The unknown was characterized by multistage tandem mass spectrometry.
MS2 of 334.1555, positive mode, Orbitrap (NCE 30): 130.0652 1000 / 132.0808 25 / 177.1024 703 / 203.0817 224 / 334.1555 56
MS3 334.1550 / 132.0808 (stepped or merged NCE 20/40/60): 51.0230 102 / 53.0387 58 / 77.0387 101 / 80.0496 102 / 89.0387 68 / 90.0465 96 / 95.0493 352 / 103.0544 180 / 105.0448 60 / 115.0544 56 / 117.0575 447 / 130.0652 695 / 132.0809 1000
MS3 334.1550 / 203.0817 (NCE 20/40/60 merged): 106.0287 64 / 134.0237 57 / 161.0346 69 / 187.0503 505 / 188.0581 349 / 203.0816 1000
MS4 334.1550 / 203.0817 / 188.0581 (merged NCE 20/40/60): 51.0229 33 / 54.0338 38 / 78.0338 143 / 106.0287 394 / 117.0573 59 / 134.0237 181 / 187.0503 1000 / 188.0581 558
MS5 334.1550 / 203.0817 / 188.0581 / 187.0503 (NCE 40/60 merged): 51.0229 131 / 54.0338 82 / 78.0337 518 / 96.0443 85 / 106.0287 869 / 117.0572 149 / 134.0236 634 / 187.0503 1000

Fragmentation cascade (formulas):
C20H20N3O2+, minus C11H10N2O2 gives C9H10N+
C20H20N3O2+, minus C9H9N gives C11H11N2O2+, minus CH3 gives C10H8N2O2+, minus H gives C10H7N2O2+
Adduct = [M+H]+
Formula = C20H19N3O2
Smiles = CC(C)c1nc2cc(NC(=O)Cc3c[nH]c4ccccc34)ccc2o1
